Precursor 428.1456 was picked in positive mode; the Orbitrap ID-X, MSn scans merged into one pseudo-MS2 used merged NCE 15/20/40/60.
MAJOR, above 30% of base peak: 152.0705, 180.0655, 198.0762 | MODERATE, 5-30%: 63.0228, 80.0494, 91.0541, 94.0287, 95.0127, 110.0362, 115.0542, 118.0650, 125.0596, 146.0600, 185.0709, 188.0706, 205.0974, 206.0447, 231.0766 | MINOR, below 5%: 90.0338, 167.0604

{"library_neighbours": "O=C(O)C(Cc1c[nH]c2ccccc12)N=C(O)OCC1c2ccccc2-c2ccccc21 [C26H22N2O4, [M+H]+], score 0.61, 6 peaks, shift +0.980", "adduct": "[M+H]+", "candidate_formulas": "C17H26ClN7S2 (+0.8 ppm), C21H21N3O7 (+0.9 ppm), C14H18F5N7O3 (-1.9 ppm), C22H22F5NS (-2.3 ppm), C13H25N5O9S (+2.4 ppm); 97 CHNOPSFCl formulas within 5 ppm", "formula": "C21H21N3O7", "fragments": "198.0762 C9H12NO4+; 188.0706 C11H10NO2+; 180.0655 C9H10NO3+; 152.0705 C8H10NO2+; 125.0596 C7H9O2+", "groups": "carboxylic acid, methoxy, urea, benzene ring, indole", "smiles": "COc1cc(NC(=O)NC(Cc2c[nH]c3ccccc23)C(=O)O)c(C(=O)O)cc1OC"}
